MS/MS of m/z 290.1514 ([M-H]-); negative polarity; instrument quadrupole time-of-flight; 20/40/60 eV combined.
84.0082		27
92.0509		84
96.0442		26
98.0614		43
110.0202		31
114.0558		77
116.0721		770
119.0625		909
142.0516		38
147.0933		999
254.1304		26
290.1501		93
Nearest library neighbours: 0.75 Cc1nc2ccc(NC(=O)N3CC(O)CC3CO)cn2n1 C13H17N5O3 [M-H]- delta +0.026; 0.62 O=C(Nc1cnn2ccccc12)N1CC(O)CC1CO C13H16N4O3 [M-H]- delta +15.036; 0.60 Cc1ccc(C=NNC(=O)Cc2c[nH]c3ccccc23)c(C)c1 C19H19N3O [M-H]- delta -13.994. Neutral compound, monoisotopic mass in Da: 291.1583. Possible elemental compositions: C15H21N3O3 (+1.3 ppm), C13H23F2N3S (+2.1 ppm), C15H21F4N (-8.0 ppm); 14 CHNOPSFCl formulas within 10 ppm. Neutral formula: C15H21N3O3. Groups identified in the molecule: alcohol, urea, pyridine, pyrrolidine. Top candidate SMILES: O=C(Nc1ccc(C2CCC2)cn1)N1CC(O)CC1CO.
